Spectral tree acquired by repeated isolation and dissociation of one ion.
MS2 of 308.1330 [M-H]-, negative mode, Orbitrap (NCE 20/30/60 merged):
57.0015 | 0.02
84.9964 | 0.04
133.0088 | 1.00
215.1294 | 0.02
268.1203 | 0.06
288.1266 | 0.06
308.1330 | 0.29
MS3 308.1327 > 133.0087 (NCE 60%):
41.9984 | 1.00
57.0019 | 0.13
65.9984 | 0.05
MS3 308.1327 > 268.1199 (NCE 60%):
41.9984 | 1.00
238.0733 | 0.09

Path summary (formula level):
C14H16F2N5O- -(F2H2)-> C14H14N5O-
1. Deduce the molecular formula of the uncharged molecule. C14H17F2N5O
2. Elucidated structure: Cc1cc(CNc2nnc(C(F)F)o2)cc(N2CCCC2)n1
